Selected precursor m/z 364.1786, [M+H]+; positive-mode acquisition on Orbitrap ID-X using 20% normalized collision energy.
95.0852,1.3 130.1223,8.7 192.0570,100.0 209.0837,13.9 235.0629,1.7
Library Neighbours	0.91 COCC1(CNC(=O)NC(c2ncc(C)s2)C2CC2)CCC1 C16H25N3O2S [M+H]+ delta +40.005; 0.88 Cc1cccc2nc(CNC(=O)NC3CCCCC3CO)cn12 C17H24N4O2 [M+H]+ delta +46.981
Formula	C19H26ClN3O2
Fragments	209.0837 C11H14ClN2+, 192.0570 C11H11ClN+, 130.1223 C7H16NO+
Smiles	Cn1cc(CCNC(=O)NC2CCC(CO)CC2)c2ccc(Cl)cc21
